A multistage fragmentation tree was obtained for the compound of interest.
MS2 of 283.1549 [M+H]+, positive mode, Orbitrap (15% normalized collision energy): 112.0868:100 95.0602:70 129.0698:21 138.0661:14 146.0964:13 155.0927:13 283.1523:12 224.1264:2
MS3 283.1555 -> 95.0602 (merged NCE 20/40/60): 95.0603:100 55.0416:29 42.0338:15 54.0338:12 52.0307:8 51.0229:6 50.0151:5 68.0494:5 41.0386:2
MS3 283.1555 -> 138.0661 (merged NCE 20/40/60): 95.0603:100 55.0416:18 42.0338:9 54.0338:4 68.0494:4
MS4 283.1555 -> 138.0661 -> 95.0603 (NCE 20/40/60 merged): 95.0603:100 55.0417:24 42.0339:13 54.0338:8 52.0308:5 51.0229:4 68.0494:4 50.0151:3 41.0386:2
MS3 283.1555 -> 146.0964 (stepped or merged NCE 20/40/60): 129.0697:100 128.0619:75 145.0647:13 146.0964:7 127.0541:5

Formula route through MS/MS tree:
C16H19N4O+ -(C11H12N2O)-> C5H7N2+
C16H19N4O+ -(C10H11N)-> C6H8N3O+ -(CHNO)-> C5H7N2+
C16H19N4O+ -(C6H7N3O)-> C10H12N+
Give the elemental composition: C16H18N4O
Which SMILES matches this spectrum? c1cn(C)nc1CNC(=O)N1C2CCC1c1ccccc12
